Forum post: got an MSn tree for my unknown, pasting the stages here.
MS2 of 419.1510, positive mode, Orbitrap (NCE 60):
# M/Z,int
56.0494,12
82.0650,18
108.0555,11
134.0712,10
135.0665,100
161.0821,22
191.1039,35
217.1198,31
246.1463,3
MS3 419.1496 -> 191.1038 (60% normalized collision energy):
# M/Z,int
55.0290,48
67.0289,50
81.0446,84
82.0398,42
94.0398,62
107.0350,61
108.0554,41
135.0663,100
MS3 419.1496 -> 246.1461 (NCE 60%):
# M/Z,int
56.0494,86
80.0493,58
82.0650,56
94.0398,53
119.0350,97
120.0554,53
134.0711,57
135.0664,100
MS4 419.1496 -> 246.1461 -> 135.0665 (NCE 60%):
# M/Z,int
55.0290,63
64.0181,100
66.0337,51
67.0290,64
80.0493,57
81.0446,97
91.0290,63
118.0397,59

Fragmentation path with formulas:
C18H21ClFN8O+ -(C10H10ClFN2O)-> C8H11N6+
C18H21ClFN8O+ -(C7H5ClFNO)-> C11H16N7+
Adduct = [M+H]+
Formula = C18H20ClFN8O
Smiles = CCn1nnc2c(N3CCN(CC(=O)Nc4ccc(F)c(Cl)c4)CC3)ncnc21
